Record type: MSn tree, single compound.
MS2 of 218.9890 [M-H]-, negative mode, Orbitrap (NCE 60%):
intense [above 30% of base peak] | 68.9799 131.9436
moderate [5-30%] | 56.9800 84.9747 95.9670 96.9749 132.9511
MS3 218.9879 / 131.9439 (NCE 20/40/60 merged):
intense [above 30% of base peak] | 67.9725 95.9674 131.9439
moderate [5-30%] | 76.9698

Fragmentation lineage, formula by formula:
C8H8ClO3S-, minus C4H7O2 gives C4HClOS-
formula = C8H9ClO3S
smiles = CC(C)Oc1cc(C(=O)O)sc1Cl
